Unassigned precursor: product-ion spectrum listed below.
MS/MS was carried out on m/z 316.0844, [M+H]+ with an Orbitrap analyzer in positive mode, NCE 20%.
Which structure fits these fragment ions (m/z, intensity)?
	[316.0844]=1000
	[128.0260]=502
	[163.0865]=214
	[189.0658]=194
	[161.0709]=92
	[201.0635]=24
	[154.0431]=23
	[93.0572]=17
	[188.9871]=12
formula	C16H14ClN3O2
smiles	CN1C(=O)Cc2cc(NC(=O)Nc3cccc(Cl)c3)ccc21
